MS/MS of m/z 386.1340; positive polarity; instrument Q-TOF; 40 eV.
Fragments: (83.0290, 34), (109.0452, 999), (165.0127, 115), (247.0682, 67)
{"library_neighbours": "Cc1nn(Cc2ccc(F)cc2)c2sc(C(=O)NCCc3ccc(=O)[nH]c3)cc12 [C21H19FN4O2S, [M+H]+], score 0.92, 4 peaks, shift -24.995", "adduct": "[M+H]+", "neutral_mass": "385.1260", "formula": "C20H20FN3O2S", "fragments": "109.0452 C7H6F+", "smiles": "Cc1nn(Cc2ccc(F)cc2)c2sc(C(=O)NC3CC34CC(O)C4)cc12", "name": "1-[(4-fluorophenyl)methyl]-N-{5-hydroxyspiro[2.3]hexan-1-yl}-3-methyl-1H-thieno[2,3-c]pyrazole-5-carboxamide"}
